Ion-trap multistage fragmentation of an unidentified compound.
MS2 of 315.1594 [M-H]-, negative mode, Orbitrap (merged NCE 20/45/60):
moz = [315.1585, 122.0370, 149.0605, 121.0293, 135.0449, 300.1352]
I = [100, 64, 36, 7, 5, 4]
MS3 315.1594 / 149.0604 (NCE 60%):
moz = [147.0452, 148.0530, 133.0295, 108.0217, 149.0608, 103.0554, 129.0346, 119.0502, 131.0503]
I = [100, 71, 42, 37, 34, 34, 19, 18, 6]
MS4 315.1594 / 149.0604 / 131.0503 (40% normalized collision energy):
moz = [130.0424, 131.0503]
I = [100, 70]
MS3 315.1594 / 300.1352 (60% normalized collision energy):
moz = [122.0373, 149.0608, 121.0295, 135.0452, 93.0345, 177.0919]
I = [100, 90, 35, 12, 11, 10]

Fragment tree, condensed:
C19H23O4-, minus C10H14O2 gives C9H9O2-, minus H2O gives C9H7O-
C19H23O4-, minus CH3 gives C18H20O4-
MolecularFormula:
C19H24O4
Inferred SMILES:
COc1cc(CC(C)C(C)Cc2ccc(O)c(O)c2)ccc1O
